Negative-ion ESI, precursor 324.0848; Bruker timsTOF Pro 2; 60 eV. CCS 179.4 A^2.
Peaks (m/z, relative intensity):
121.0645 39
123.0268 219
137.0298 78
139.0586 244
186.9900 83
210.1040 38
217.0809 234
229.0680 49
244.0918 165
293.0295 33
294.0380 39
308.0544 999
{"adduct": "[M-H]-", "neutral_mass": "325.0919", "formula": "C14H19N3O2S2", "precursor_ion": "C14H18N3O2S2-", "smiles": "CCc1ncc(NS(=O)(=O)c2ccc(C(C)(C)C)s2)cn1"}
